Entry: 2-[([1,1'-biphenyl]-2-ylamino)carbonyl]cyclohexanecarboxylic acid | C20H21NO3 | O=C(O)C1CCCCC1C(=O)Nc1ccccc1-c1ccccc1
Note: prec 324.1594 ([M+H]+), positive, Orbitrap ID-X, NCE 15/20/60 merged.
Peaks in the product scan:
>30%: 81.070 [C6H9+], 170.097 [C12H12N+], 196.075 [C13H10NO+], 306.149 [C20H20NO2+] | 5-30%: 153.070 [C12H9+], 155.070 [C8H11O3+], 178.065 [C13H8N+], 324.159 [C20H22NO3+]
